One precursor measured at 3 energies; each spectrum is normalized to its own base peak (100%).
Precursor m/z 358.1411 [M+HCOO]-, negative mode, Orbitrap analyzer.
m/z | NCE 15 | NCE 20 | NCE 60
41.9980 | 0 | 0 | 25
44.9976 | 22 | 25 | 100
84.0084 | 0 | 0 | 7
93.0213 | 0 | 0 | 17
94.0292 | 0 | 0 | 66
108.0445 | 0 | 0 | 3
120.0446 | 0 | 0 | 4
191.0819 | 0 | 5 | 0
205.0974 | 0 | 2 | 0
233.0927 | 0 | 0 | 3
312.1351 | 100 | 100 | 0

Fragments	312.1351 C17H18N3O3-; 94.0292 C5H4NO-; 93.0213 C5H3NO-; 41.9980 CNO-
Formula	C17H19N3O3
Smiles	O=C(NCC(O)c1ccccn1)c1ccnc(OCC2CC2)c1
